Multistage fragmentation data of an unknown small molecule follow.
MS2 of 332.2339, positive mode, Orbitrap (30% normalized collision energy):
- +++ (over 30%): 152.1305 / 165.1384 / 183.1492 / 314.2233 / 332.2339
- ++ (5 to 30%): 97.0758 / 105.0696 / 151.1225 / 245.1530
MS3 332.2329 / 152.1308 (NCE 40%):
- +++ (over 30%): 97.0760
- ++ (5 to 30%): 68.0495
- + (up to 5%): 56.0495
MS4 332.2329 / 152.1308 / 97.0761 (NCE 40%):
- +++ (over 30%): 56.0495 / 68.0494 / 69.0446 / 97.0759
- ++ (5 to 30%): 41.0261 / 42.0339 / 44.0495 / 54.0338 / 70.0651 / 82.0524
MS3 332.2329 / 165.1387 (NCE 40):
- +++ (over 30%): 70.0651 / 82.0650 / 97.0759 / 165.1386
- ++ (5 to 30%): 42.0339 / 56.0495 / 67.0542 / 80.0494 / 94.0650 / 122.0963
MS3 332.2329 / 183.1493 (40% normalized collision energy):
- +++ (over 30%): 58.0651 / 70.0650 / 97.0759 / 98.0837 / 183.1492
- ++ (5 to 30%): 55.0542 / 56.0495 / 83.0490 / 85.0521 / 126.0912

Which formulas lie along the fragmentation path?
C19H30N3O2+, minus C10H14NO2 gives C9H16N2+, minus C4H7 gives C5H9N2+
C19H30N3O2+, minus C9H13NO2 gives C10H17N2+
C19H30N3O2+, minus C9H11NO gives C10H19N2O+
{"adduct": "[M+H]+", "formula": "C19H29N3O2", "smiles": "Cc1ccc(CNC(=O)CN2CCN(CC(O)C3CC3)CC2)cc1"}
